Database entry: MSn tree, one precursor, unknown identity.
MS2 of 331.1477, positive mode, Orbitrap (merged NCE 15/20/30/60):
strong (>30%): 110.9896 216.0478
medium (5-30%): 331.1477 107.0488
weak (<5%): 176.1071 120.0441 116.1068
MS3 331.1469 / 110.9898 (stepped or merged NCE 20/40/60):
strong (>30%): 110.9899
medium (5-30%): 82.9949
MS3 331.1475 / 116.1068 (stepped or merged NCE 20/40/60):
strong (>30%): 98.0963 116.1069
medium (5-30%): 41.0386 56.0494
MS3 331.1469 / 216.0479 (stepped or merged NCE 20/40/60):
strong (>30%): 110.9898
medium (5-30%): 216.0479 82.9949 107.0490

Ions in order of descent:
C18H23N2O2S+, minus C13H20N2O gives C5H3OS+
C18H23N2O2S+, minus C12H9NOS gives C6H14NO+
C18H23N2O2S+, minus C6H13NO gives C12H10NOS+
Ion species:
[M+H]+
Empirical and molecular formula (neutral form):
C18H22N2O2S
Annotated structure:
C1(C)CN(Cc2ccc(NC(=O)c3cccs3)cc2)CC(C)O1
Q: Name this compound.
N-{4-[(2,6-dimethylmorpholin-4-yl)methyl]phenyl}thiophene-2-carboxamide
